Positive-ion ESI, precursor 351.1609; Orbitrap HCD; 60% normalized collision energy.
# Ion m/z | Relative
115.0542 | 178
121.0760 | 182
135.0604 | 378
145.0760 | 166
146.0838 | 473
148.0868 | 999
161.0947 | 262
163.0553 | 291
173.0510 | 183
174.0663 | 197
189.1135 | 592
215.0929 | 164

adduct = [M+H]+
formula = C20H19FN4O
smiles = Cc1cc(C)n(-c2ccc(NC(=O)C3CC3c3ccc(F)cc3)cn2)n1
